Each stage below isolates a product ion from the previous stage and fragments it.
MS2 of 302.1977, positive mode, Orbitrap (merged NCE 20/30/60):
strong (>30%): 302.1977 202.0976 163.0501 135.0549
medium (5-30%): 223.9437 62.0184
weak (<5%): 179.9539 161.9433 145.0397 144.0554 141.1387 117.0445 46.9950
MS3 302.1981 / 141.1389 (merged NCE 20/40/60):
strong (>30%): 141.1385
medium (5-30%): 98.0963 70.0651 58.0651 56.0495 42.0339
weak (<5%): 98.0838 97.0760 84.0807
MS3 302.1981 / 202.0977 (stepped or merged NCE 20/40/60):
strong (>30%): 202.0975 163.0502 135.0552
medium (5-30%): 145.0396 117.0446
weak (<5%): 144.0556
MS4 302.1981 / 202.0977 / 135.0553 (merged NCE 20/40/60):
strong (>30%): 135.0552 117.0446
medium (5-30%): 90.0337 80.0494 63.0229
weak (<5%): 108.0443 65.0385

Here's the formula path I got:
C16H24N5O+, minus C8H7N3O gives C8H17N2+
C16H24N5O+, minus C5H12N2 gives C11H12N3O+
ADDUCT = [M+H]+
FORMULA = C16H23N5O
SMILES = CC(CNC(=O)c1ccc2cc[nH]c2n1)N1CCN(C)CC1
